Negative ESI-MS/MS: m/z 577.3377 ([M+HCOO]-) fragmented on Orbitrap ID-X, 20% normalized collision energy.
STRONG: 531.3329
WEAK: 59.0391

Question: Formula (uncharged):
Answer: C31H48O7
Question: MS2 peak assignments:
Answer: 531.3329 C31H47O7-
Question: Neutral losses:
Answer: CH2O2 (formic acid from the adduct) to 531.3329
Question: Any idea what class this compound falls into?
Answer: Lipids and lipid-like molecules / Prenol lipids
Question: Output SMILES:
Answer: COC(=O)C1(C)CCC2(C(=O)O)CCC3(C)C(=CCC4C5(C)CC(O)C(O)C(C)(CO)C5CCC43C)C2C1
Question: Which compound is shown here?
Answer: Phytolaccagenin
Question: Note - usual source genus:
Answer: Phytolacca
